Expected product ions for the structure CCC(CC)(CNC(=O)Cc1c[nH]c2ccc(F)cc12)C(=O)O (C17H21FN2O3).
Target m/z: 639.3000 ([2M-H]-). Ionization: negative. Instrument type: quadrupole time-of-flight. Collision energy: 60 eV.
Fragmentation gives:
191.063  0.253 "C10H8FN2O-"
174.036  0.381 "C10H5FNO-"
148.055  0.024 "C9H7FN-"
146.041  0.041 "C9H5FN-"
144.103  1.000 "C7H14NO2-"
115.076  0.033 "C6H11O2-"
